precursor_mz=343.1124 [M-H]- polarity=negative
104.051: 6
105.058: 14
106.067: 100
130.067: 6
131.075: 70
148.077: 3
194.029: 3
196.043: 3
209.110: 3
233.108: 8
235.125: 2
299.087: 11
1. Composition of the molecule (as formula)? C18H20N2O3S
2. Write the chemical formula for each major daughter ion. 131.075 C9H9N-; 106.067 C7H8N-; 105.058 C7H7N-
3. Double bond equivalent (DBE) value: 10
4. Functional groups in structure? amide; aniline nitrogen; sulfonamide; benzene ring
5. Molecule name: 1-acetyl-N-(4-methylphenyl)-1,2,3,4-tetrahydroquinoline-7-sulfonamide
6. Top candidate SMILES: CC(=O)N1CCCc2ccc(S(=O)(=O)Nc3ccc(C)cc3)cc21
7. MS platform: Bruker timsTOF Pro 2
8. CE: 60 eV
9. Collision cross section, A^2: 182.7
